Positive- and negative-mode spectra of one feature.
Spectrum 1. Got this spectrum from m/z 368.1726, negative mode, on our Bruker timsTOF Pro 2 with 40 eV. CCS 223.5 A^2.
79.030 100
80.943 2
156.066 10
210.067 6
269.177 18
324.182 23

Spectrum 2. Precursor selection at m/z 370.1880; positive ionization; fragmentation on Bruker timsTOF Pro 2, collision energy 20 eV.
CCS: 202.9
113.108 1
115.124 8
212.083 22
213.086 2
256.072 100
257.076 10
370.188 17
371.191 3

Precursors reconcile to 369.1799 from 368.1726 as [M-H]-; 369.1807 from 370.1880 as [M+H]+.
Question: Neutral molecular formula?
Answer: C19H23N5O3
Question: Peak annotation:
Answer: from the [M-H]- precursor, 324.182 C18H22N5O-, 210.067 C12H8N3O-, 79.030 C4H3N2-
Question: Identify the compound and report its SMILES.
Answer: CCN1CCN(Cc2ccc(NC(=O)c3cnc(C(=O)O)cn3)cc2)CC1
